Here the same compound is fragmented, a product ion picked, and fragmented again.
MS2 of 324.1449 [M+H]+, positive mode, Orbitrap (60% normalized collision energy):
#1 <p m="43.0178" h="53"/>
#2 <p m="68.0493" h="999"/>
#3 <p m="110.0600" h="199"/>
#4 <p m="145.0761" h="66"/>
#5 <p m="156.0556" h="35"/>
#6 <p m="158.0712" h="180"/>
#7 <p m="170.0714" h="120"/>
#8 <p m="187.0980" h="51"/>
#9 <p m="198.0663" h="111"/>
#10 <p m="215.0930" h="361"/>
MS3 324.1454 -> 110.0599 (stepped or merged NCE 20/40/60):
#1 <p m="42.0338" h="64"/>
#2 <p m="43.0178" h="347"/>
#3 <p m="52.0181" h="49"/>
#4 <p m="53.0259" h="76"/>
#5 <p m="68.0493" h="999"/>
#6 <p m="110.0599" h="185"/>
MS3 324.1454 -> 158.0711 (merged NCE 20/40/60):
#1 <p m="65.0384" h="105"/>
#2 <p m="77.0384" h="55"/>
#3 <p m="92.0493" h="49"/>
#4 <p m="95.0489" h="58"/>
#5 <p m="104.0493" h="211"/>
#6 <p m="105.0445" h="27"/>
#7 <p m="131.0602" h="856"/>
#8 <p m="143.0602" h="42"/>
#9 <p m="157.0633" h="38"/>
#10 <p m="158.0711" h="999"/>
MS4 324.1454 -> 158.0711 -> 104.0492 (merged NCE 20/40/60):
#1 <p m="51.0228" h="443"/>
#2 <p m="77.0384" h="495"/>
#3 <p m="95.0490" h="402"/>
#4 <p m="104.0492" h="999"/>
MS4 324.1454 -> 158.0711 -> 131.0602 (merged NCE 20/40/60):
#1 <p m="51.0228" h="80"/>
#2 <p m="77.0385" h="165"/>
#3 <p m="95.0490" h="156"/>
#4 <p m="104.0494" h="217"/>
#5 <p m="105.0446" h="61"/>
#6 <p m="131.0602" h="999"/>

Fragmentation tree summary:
C17H18N5O2+ -(C11H10N4O)-> C6H8NO+
C17H18N5O2+ -(C8H10N2O2)-> C9H8N3+ -(C2H2N2)-> C7H6N+
C17H18N5O2+ -(C8H10N2O2)-> C9H8N3+ -(CHN)-> C8H7N2+
1. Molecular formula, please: C17H17N5O2
2. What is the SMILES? Cc1noc(C)c1CN1CC(O)=C(c2nc3ccccc3[nH]2)C1=N
